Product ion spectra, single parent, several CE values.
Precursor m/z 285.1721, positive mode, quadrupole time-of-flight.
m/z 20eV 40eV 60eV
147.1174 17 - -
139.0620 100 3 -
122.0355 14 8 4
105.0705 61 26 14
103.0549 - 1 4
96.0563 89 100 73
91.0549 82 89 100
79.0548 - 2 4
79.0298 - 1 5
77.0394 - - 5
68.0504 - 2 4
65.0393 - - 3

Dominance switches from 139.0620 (C5H7N4O+) to 91.0549 (C7H7+) across the collision energy range.
ADDUCT	[M+H]+
FRAGMENTS	147.1174 C11H15+; 139.0620 C5H7N4O+; 122.0355 C5H4N3O+; 105.0705 C8H9+; 96.0563 C4H6N3+; 91.0549 C7H7+
FORMULA	C16H20N4O
SMILES	CC(C)CC(NC(=O)Nc1cccnn1)c1ccccc1
